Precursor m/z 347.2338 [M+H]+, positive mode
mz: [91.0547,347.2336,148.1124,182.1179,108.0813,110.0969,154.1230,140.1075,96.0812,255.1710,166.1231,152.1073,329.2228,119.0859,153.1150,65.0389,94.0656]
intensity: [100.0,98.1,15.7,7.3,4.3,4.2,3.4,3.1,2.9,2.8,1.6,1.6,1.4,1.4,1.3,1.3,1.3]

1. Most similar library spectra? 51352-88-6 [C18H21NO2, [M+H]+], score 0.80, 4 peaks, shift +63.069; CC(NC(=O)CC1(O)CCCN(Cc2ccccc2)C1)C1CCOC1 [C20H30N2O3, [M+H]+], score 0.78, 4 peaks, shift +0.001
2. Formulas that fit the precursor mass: C20H30N2O3 (+2.5 ppm), C15H31ClN6O (+5.0 ppm), C15H30F4N2O2 (+6.3 ppm), C17H31F5O (-8.6 ppm), C25H30O (-9.1 ppm); 20 CHNOPSFCl formulas within 10 ppm
3. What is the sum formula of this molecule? C20H30N2O3
4. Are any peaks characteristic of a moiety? 91.0547 = benzyl/tropylium
5. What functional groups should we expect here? amide, tertiary amine, benzene ring, piperidine, morpholine
6. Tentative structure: CCOCC(=O)N1CCC2(CC1)CN(Cc1ccccc1)CC(C)O2
7. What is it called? 1-{4-benzyl-2-methyl-1-oxa-4,9-diazaspiro[5.5]undecan-9-yl}-2-ethoxyethan-1-one
8. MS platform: Bruker timsTOF Pro 2
9. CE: 20/40/60 eV combined
10. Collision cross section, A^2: 186.7
